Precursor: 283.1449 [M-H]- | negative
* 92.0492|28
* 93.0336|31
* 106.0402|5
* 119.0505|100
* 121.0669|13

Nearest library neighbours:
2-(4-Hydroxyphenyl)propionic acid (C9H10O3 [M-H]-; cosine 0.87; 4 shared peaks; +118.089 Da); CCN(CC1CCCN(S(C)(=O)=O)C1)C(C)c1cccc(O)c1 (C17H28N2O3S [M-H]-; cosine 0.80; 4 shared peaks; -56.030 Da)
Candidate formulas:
C17H20N2O2 (-1.1 ppm), C14H21FN2O3 (-5.1 ppm), C10H25FN4S2 (+6.0 ppm), C9H21FN4O5 (+9.1 ppm); 24 CHNOPSFCl formulas within 10 ppm
Which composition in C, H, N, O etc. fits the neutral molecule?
C17H20N2O2
Give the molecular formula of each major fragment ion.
119.0505 C8H7O-; 93.0336 C6H5O-; 92.0492 C6H6N-
What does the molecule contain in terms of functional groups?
amide, phenol, benzene ring, pyridine
Q: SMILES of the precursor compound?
Cc1cncc(C(=O)NC(C)CCc2ccc(O)cc2)c1
Instrument:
Bruker timsTOF Pro 2
CE:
60 eV
Collision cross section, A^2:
167.2
